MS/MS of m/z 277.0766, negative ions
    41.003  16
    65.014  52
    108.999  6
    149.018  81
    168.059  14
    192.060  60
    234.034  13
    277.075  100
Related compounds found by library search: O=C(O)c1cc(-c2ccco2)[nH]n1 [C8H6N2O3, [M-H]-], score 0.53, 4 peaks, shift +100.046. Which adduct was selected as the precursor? [M-H]-. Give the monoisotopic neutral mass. 278.0837. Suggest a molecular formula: C12H14N4O2S. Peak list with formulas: 234.034 C10H8N3O2S-; 192.060 C9H10N3S-; 149.018 C7H5N2S-; 108.999 C5H3NS-; 65.014 C3HN2-. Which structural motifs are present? amide; tertiary amine; thiazole. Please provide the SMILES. Cc1cc(C(=O)Nc2nc3c(s2)CN(C)CC3)on1. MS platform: Orbitrap ID-X, MSn scans merged into one pseudo-MS2. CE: merged NCE 20/30/40/60.
